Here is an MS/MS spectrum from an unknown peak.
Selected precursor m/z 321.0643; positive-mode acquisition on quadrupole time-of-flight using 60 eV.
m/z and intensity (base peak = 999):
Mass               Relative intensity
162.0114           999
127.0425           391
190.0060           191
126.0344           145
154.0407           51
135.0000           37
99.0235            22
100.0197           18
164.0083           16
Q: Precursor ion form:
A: [M+H]+
Q: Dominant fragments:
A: 190.0060 C10H5ClNO+; 162.0114 C9H5ClN+; 127.0425 C9H5N+
Q: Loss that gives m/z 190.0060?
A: C5H9NO3
Q: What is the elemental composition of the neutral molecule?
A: C15H13ClN2O4
Q: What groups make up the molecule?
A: carboxylic acid, amide, benzene ring, pyridine, morpholine, aryl chloride
Q: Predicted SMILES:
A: O=C(O)C1CN(C(=O)c2cc(Cl)cc3cccnc23)CCO1
